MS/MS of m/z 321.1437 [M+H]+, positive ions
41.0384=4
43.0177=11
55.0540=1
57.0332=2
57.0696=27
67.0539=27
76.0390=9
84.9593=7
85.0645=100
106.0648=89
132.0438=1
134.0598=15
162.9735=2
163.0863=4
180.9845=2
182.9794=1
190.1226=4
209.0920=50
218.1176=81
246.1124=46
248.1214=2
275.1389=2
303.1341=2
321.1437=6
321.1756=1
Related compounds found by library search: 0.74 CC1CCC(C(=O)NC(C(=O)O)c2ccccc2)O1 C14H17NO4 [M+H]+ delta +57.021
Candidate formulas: C12H24F3O4P (0.0 ppm), C11H20F4N2O4 (+1.6 ppm), C16H20N2O5 (-2.5 ppm), C22H18F2 (-3.9 ppm); 21 CHNOPSFCl formulas within 5 ppm
Elemental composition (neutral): C16H20N2O5
Elemental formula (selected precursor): C16H21N2O5+
Identify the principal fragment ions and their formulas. 246.1124 C14H16NO3+, 218.1176 C13H16NO2+, 209.0920 C10H13N2O3+, 106.0648 C7H8N+, 85.0645 C5H9O+
SMILES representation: O=C(O)CNC(=O)Cc1ccc(NC(=O)C2CCCCO2)cc1
Instrument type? Orbitrap ID-X
Collision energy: merged NCE 20/30/60
